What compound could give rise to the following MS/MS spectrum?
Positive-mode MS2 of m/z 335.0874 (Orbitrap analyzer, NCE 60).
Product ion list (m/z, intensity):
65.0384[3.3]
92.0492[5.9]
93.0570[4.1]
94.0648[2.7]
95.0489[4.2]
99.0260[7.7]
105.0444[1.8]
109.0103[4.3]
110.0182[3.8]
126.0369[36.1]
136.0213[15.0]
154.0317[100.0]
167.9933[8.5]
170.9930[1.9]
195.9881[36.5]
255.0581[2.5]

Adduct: [M+H]+
Formula: C16H18N2O2S2
Smiles: CCOC(=O)c1c(NC(=S)Nc2ccccc2)sc(C)c1C
